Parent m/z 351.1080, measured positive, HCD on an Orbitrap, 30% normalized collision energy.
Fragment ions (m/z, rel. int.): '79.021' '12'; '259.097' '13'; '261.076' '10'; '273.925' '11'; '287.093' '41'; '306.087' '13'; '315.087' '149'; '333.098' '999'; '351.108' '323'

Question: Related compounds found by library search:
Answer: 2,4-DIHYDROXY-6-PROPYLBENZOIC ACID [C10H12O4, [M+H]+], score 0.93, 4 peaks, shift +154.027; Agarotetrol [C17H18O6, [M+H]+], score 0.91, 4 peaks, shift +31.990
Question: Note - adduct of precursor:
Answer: [M+H]+
Question: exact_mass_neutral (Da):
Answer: 350.1015
Question: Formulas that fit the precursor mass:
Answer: C12H21F3O6S (-1.1 ppm), C11H11FN10O3 (+2.2 ppm), C18H14N4O4 (-2.2 ppm); 51 CHNOPSFCl formulas within 5 ppm
Question: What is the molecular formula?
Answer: C18H14N4O4
Question: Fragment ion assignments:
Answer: 333.098 C18H13N4O3+; 315.087 C18H11N4O2+; 287.093 C17H11N4O+
Question: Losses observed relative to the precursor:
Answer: H2O (water) to 333.098; H4O2 (two waters) to 315.087
Question: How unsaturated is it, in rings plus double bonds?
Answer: 14
Question: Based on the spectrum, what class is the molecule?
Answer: Benzene and substituted derivatives / Benzoic acids and derivatives
Question: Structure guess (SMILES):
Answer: O=C(O)c1cccc(Nc2nccc(Nc3ccccc3C(=O)O)n2)c1
Question: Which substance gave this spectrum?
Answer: Bisanilinopyrimidine, 3q
